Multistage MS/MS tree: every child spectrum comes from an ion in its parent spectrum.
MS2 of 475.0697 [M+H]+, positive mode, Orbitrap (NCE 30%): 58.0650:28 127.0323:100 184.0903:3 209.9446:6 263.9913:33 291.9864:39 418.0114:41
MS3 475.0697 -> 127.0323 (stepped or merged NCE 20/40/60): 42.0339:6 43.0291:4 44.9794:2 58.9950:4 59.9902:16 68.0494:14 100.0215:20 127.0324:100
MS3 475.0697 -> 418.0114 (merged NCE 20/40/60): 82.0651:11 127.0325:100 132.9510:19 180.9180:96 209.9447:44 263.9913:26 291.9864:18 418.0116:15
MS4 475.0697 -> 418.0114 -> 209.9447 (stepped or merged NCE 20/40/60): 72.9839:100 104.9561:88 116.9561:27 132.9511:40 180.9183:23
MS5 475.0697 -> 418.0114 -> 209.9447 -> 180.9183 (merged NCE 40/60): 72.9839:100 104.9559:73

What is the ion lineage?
C18H24ClN4O3S3+ -(C13H17ClN2O3S2)-> C5H7N2S+
C18H24ClN4O3S3+ -(C3H7N)-> C15H17ClN3O3S3+ -(C10H12N2OS)-> C5H5ClNO2S2+ -(CH3N)-> C4H2ClO2S2+
From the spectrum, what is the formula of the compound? C18H23ClN4O3S3. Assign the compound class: Piperidines / Piperidinecarboxylic acids and derivatives. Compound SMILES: C(C)N1CCc2nc(NC(=O)C3CCN(S(=O)(=O)c4ccc(Cl)s4)CC3)sc2C1.
